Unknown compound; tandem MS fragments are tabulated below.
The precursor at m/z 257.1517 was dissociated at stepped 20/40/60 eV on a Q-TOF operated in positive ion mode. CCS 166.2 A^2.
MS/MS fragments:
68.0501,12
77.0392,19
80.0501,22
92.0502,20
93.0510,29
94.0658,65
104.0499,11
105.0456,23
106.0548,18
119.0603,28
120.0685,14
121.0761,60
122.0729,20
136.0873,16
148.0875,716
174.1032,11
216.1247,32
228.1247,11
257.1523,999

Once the [M+H]+ adduct is accounted for, M = 257.1517 - 1.0073 = 256.1444 Da.
With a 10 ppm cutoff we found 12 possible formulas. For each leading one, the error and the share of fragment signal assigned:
C10H17FN6O -1.4 ppm, 96%
C13H16N6 +3.0 ppm, 96%
C12H20N2O4 +8.3 ppm, 89%
Tied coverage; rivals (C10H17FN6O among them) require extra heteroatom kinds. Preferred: C13H16N6, +3.0 ppm, RDBE 9.
Fragments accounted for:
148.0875 C8H10N3+, loss of C5H7N3
121.0761 C7H9N2+, loss of C6H8N4
Fragment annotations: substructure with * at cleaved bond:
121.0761 *c1cc(C2CC2)ncn1
Solution: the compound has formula C13H16N6 and SMILES Cc1nc(C2CN(c3cc(C4CC4)ncn3)C2)n[nH]1.
